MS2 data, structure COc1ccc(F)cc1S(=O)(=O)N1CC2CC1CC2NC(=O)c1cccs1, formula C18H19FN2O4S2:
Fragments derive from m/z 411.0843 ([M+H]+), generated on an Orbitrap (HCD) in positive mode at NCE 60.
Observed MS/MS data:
110.9895 100
97.0444 12
207.0123 6
141.0344 4
128.0161 4
189.0015 4
69.0569 4
79.0538 3
113.0394 3
123.0350 3
